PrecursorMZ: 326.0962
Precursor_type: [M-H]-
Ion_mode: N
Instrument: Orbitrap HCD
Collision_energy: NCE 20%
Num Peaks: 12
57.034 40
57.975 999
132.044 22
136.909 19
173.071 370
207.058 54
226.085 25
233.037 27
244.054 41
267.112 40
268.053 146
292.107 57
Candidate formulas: C14H15F2N3O4 (+1.3 ppm), C17H17N3O2S (-2.1 ppm), C13H20ClF2NO4 (-4.3 ppm); 30 CHNOPSFCl formulas within 5 ppm
Which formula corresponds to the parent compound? C17H17N3O2S
Putative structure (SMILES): CC1=C(C(=O)Nc2ccccc2)C(c2ccc(C)o2)NC(=S)N1
